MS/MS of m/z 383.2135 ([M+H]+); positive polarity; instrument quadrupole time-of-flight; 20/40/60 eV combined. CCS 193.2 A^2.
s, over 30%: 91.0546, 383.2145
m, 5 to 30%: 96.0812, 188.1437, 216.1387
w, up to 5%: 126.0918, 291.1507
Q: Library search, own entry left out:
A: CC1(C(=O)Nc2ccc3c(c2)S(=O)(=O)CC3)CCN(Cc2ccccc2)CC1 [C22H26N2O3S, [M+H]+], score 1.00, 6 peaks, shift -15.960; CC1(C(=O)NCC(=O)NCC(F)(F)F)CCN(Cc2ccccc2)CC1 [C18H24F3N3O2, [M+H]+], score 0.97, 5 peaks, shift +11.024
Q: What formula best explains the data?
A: C23H27FN2O2
Q: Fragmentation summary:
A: 216.1387 C14H18NO+, 96.0812 C6H10N+, 91.0546 C7H7+
Q: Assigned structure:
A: CC1(C(=O)NC2COc3ccc(F)cc3C2)CCN(Cc2ccccc2)CC1
Q: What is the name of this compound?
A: 1-benzyl-N-(6-fluoro-3,4-dihydro-2H-1-benzopyran-3-yl)-4-methylpiperidine-4-carboxamide
